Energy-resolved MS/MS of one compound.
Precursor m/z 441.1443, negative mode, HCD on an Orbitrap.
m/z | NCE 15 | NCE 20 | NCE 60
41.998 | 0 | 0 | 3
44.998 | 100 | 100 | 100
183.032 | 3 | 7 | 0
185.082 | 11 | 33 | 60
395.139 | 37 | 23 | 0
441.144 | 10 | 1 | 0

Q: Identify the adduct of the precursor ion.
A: [M+HCOO]-
Q: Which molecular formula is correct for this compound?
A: C20H21ClN6O
Q: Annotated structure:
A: O=C(NCCn1nc(-c2cnccn2)cc1C1CC1)NCc1ccc(Cl)cc1
